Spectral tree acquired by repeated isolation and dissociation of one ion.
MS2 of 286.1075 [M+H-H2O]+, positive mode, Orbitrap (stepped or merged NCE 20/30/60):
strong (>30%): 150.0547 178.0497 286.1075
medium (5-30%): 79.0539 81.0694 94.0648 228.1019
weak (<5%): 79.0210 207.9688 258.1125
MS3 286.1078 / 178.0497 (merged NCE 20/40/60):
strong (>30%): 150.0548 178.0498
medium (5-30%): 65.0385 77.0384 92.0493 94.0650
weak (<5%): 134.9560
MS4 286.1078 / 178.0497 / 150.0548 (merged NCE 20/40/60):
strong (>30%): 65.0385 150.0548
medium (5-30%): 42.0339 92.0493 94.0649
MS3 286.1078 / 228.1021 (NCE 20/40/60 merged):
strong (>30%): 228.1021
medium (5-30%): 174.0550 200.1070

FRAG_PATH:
C16H16NO4+, minus C7H8O gives C9H8NO3+, minus CO gives C8H8NO2+
C16H16NO4+, minus C2H2O2 gives C14H14NO2+
FORMULA: C16H17NO5
SMILES: Cc1cc2c(cc1NC(=O)C1CC=CCC1C(=O)O)OCO2
